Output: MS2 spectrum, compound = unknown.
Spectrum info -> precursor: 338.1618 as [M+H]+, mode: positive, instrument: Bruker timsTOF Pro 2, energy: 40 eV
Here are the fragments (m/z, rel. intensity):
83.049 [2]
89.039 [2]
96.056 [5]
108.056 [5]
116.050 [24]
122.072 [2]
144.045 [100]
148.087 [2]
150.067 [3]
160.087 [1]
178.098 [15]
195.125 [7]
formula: C18H19N5O2
groups: amide; benzene ring; indole; pyrimidine
smiles: O=C(NC1CCOCC1Nc1ccncn1)c1cccc2[nH]ccc12
